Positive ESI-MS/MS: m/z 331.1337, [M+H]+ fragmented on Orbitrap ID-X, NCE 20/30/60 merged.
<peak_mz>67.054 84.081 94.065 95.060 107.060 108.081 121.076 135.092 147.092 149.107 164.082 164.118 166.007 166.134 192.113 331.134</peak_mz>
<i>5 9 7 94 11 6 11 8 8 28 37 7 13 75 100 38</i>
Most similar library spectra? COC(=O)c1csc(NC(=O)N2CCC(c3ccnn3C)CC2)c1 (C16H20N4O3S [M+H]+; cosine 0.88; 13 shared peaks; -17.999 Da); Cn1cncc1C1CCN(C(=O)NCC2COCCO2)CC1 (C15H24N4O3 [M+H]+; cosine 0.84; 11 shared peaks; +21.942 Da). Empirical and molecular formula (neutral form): C15H18N6OS. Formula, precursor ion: C15H19N6OS+. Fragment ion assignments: 192.113 C10H14N3O+; 166.134 C9H16N3+; 164.082 C8H10N3O+; 149.107 C9H13N2+; 95.060 C5H7N2+. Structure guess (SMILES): Cc1nsc(NC(=O)N2CCC(c3cnn(C)c3)CC2)c1C#N.
